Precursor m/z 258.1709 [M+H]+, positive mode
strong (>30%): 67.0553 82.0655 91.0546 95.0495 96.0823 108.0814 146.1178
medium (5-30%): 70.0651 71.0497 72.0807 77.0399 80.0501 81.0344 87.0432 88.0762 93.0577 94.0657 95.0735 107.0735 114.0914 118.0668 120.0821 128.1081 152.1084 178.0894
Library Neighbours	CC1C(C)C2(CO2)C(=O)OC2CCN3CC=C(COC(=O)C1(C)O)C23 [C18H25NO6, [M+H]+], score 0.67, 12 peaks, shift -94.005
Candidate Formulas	C14H19N5 (-1.6 ppm), C13H23NO4 (+3.6 ppm), C13H24ClN3 (-8.8 ppm), C14H24FNS (+8.8 ppm); 5 CHNOPSFCl formulas within 10 ppm
Formula	C13H23NO4
Fragments	146.1178 C7H16NO2+; 96.0823 C6H10N+; 95.0495 C6H7O+; 82.0655 C5H8N+; 67.0553 C5H7+
Name	3-[2-(methoxymethyl)-6-methylmorpholine-4-carbonyl]-1-methylcyclobutan-1-ol
Smiles	COCC1CN(C(=O)C2CC(C)(O)C2)CC(C)O1
Instrument	Bruker timsTOF Pro 2
Collision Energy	60 eV
Ccs	157.7
